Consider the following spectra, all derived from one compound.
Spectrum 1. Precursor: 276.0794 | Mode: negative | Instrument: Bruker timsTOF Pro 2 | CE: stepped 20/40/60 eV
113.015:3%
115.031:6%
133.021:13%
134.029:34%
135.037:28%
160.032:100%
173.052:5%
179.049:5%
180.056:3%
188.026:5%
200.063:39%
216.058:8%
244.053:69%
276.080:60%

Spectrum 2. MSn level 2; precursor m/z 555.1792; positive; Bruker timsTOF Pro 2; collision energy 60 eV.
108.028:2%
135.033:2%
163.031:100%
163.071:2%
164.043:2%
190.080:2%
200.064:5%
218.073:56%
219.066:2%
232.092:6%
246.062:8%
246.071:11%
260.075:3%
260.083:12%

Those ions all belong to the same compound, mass 277.0867 from 276.0794 as [M-H]-, 277.0860 from 555.1792 as [2M+H]+.
Which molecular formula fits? C13H12FN3O3
Main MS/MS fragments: from the [2M+H]+ precursor, 260.083 C13H11FN3O2+, 218.073 C11H9FN3O+, 163.031 C8H4FN2O+
Top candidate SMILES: Fc1cc(C(=O)NC2(C(=O)OC)CC2)c2nc[nH]c2c1
